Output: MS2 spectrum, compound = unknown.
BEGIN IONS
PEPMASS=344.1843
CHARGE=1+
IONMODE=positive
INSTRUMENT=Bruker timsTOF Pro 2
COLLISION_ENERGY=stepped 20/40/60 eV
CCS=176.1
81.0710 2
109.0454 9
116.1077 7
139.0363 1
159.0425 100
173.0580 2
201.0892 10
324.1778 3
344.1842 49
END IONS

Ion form [M+H]+; neutral M computed as 344.1843 - 1.0073 = 343.1770.
39 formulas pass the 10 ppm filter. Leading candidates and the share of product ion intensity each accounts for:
C13H30FN3O2S2 +2.0 ppm, 92%
C18H24F3NO2 +3.2 ppm, 100%
C12H26FN3O7 +4.5 ppm, 92%
C15H31ClFNO2S +6.5 ppm, 92%
C14H31FNO3PS +7.0 ppm, 93%
The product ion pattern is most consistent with C18H24F3NO2 (mass error +3.2 ppm, RDBE 6).
How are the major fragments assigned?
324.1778 C18H24F2NO2+, loss of hydrogen fluoride (FH)
201.0892 C11H12F3+, loss of C7H13NO2
159.0425 C8H6F3+, loss of C10H19NO2
116.1077 C6H14NO+, loss of C12H11F3O
Parts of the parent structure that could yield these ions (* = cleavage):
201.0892 *C(CC)Cc1ccc(C(F)(F)F)cc1
159.0425 *Cc1ccc(C(F)(F)F)cc1
116.1077 *NCC1CCCOC1
These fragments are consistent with N-[(oxan-3-yl)methyl]-2-{[4-(trifluoromethyl)phenyl]methyl}butanamide, C18H24F3NO2 (CCC(Cc1ccc(C(F)(F)F)cc1)C(=O)NCC1CCCOC1).
